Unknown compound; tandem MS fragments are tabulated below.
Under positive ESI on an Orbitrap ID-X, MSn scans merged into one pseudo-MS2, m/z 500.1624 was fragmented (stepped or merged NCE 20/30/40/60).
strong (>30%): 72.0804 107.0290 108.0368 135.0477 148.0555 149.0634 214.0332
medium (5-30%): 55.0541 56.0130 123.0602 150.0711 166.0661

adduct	[M+H]+
formula	C23H25F4N3O3S
smiles	O=C(C(Cc1cccc(C(F)(F)F)c1)NS(=O)(=O)c1cc(F)c2c(c1)CCNC2)N1CCCC1
name	PFI-2
